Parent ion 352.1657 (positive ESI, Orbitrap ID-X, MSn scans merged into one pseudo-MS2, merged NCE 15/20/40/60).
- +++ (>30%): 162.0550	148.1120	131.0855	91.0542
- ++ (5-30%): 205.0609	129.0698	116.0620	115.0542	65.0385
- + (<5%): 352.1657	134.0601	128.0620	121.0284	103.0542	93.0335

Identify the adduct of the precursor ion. [M+H]+. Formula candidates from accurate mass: C20H21N3O3 (+0.4 ppm), C13H21N9OS (-1.6 ppm), C15H22ClN7O (+2.8 ppm); 27 CHNOPSFCl formulas within 5 ppm. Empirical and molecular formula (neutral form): C20H21N3O3. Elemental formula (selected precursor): C20H22N3O3+. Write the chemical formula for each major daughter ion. 148.1120 C10H14N+; 131.0855 C10H11+; 91.0542 C7H7+. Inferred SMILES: Cn1c(=O)oc2ccc(CNC(=O)NCC3CC3c3ccccc3)cc21.
